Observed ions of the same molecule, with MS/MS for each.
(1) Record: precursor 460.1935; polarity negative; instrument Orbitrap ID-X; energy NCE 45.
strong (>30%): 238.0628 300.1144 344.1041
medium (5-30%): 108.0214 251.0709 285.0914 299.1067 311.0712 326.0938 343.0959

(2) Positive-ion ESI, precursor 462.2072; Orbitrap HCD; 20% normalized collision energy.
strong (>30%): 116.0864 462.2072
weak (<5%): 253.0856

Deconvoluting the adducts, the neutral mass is 461.2008 from 460.1935 as [M-H]-, 461.1999 from 462.2072 as [M+H]+.
FORMULA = C28H28FNO4
FRAGMENTS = from the [M-H]- precursor, 344.1041 C22H16O4-; 343.0959 C22H15O4-; 326.0938 C22H14O3-; 300.1144 C21H16O2-; 238.0628 C15H10O3-
SMILES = CC1=C(c2cccc(O)c2)C(c2ccc(OCCN3CC(CF)C3)cc2)Oc2ccc(O)cc21
